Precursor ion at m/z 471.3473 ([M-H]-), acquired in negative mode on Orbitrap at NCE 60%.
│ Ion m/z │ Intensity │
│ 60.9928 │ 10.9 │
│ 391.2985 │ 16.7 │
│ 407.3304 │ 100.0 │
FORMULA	C30H48O4
FRAGMENTS	407.3304 C29H43O-
CLASS	Prenol lipids / Triterpenoids
NP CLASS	Terpenoids; Triterpenoids; Oleanane triterpenoids
SMILES	CC1(C)CCC2(C(=O)O)C(O)CC3(C)C(=CCC4C5(C)CCC(O)C(C)(C)C5CCC43C)C2C1
NAME	Echinocystic acid
REPORTED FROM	Eclipta prostrata, Eclipta alba, among others
